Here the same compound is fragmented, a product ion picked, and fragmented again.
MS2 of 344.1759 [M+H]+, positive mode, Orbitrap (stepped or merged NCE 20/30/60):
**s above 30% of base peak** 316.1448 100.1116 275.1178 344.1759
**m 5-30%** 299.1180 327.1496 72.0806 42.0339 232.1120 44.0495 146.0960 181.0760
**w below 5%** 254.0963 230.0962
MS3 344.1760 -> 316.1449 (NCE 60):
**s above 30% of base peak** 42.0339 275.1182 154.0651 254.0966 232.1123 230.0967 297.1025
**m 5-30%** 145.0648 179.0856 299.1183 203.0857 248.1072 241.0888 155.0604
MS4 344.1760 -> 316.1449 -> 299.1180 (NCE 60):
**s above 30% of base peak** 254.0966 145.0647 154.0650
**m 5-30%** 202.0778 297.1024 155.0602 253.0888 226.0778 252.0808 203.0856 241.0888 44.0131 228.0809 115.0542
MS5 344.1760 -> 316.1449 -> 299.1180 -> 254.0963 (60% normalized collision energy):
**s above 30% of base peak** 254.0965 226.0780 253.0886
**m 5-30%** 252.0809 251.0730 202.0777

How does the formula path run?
C22H22N3O+ -(C2H4)-> C20H18N3O+ -(H3N)-> C20H15N2O+ -(CH3NO)-> C19H12N+
Based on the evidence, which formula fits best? C22H21N3O. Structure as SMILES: C(N)(=O)c1cnc(-c2ccc(C3(N)CCC3)cc2)c(-c2ccccc2)c1. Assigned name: AZD-26.
